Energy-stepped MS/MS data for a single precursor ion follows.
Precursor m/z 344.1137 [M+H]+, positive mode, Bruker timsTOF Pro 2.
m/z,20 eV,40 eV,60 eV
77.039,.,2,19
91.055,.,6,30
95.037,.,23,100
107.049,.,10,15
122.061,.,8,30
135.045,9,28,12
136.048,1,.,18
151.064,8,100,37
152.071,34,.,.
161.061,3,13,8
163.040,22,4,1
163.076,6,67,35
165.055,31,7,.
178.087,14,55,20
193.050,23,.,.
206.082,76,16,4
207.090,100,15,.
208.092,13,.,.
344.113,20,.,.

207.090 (C11H13NO3+) dominates at low energy and 95.037 (C5H5NO+) at high energy.
Fragments: 207.090 C11H13NO3+; 206.082 C11H12NO3+; 193.050 C10H9O4+; 178.087 C10H12NO2+; 165.055 C9H9O3+; 163.040 C9H7O3+; 161.061 C10H9O2+; 152.071 C8H10NO2+
Formula: C18H17NO6
Smiles: CC(Oc1ccc2c(c1)OCO2)C(=O)Nc1ccc2c(c1)OCCO2
Name: 2-(1,3-dioxaindan-5-yloxy)-N-(2,3-dihydro-1,4-benzodioxin-6-yl)propanamide
